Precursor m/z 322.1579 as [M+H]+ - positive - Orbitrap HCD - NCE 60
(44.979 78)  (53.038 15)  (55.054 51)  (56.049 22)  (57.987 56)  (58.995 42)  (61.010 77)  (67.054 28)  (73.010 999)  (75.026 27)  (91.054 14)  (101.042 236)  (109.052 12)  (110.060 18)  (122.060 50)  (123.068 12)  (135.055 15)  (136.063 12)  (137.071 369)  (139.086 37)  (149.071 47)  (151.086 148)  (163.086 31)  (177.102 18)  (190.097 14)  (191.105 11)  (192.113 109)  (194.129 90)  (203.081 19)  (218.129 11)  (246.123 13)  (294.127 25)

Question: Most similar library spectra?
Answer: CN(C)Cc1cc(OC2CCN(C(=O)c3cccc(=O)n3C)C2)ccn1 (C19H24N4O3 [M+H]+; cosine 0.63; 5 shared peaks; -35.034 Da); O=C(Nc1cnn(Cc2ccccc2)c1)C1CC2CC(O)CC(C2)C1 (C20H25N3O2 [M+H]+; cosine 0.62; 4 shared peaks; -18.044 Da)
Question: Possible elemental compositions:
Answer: C16H23N3O2S (-1.5 ppm), C10H22F3N3O5 (-1.7 ppm), C9H23N9S2 (-3.6 ppm), C8H22ClF2N7O2 (+4.6 ppm); 15 CHNOPSFCl formulas within 5 ppm
Question: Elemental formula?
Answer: C16H23N3O2S
Question: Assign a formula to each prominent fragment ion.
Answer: 192.113 C10H14N3O+, 151.086 C8H11N2O+, 137.071 C7H9N2O+, 101.042 C5H9S+, 73.010 C3H5S+
Question: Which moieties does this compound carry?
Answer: amide; methoxy; thioether; pyridine; piperazine
Question: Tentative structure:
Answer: COc1cncc(N2CCN(C(=O)C3(SC)CCC3)CC2)c1
